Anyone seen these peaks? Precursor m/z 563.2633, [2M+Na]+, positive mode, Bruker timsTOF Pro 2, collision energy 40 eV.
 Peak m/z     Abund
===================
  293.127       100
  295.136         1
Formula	C16H18N2O2
Precursor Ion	C32H36N4NaO4+
Fragments	293.127 C16H18N2NaO2+
